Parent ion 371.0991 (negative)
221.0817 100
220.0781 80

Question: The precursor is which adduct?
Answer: [M]-
Question: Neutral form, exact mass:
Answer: 371.0991
Question: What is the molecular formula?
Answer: C20H18FNO3S
Question: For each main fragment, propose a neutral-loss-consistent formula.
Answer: 220.0781 C12H11FNO2-
Question: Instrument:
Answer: Orbitrap ID-X
Question: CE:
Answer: 15% (normalized)
